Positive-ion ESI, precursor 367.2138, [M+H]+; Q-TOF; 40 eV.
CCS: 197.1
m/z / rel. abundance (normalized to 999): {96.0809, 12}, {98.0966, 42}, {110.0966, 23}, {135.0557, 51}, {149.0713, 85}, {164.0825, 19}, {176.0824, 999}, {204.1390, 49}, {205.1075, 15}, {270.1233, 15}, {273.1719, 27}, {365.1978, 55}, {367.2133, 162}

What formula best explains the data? C21H26N4O2
SMILES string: Cc1oc2nc(CN3CCC(COc4ccccc4)CC3)nc(N)c2c1C
